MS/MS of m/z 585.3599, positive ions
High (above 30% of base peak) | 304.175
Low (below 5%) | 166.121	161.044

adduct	[2M+Na]+
formula	C13H23N5O2
precursor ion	C26H46N10NaO4+
rdbe	5
groups	urea; pyrrolidine
smiles	N(Cc1ncn(C)n1)C(=O)N1CCC(OCC(C)C)C1
instrument	Bruker timsTOF Pro 2
collision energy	20/40/60 eV combined
ccs	247.1
